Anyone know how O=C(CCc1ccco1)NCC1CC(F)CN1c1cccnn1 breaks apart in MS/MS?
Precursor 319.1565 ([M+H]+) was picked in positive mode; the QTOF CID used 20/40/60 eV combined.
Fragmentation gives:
high [over 30%]:
160.088; 180.094; 319.157
mid [5 to 30%]:
81.034; 82.066; 197.121; 299.151
low [up to 5%]:
80.051; 96.057; 132.058
